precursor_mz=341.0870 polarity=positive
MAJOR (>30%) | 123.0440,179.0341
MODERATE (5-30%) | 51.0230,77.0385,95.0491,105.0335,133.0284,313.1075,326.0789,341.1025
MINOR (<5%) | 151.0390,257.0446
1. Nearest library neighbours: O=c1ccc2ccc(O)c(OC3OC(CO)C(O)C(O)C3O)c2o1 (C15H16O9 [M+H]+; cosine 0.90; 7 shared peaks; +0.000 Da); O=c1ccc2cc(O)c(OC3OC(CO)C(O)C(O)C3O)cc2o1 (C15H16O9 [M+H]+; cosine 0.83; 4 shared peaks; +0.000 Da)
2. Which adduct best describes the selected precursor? [M+H]+
3. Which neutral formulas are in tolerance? C15H16O9 (+0.9 ppm), C13H18F2O6S (+1.5 ppm), C7H17ClF3N6O2P (+1.8 ppm), C9H17FN6O3S2 (+2.8 ppm); 47 CHNOPSFCl formulas within 5 ppm
4. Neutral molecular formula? C15H16O9
5. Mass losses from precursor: C6H10O5 (an anhydrohexose) to 179.0341
6. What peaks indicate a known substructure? 77.0385 = phenyl
7. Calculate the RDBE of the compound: 8
8. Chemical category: Coumarin glycosides
9. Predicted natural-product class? Shikimates and Phenylpropanoids; Coumarins; Simple coumarins
10. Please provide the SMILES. O(c1cc2ccc(=O)oc2cc1O)C1OC(CO)C(O)C(O)C1O
11. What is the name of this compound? Esculin
12. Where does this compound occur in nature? Fraxinus ornus, Fraxinus longicuspis and 18 more
13. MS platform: Orbitrap ID-X, MSn scans merged into one pseudo-MS2
14. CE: merged NCE 20/30/40/60
